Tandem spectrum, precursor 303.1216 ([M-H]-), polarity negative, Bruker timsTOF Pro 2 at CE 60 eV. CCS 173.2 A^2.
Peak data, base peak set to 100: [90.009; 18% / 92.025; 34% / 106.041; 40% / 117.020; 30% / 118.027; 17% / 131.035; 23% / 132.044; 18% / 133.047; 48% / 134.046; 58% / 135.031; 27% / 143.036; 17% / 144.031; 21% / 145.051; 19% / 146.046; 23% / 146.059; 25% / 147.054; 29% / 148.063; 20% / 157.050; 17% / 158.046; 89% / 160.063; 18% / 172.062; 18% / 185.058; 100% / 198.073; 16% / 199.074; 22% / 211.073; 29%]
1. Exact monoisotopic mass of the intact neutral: 304.1284
2. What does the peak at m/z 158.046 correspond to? C7H4N5-
3. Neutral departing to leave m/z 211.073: C3H8O3
4. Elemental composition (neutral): C13H16N6O3
5. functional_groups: carboxylic acid; aniline nitrogen; morpholine; pyrazole; pyrimidine
6. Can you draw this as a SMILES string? Nc1c(N2CCOC(CC(=O)O)C2)ncnc1-n1cccn1
7. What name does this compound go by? 2-{4-[5-amino-6-(1H-pyrazol-1-yl)pyrimidin-4-yl]morpholin-2-yl}acetic acid
